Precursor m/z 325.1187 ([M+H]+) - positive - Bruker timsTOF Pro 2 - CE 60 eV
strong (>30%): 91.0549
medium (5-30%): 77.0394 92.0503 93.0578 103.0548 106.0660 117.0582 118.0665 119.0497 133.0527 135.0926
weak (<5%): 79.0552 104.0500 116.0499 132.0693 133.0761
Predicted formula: C18H16N2O4
Give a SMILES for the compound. O=C(Nc1cccc(N2CCOC2=O)c1)C1Cc2ccccc2O1
Known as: N-[3-(2-oxo-1,3-oxazolidin-3-yl)phenyl]-2,3-dihydro-1-benzofuran-2-carboxamide
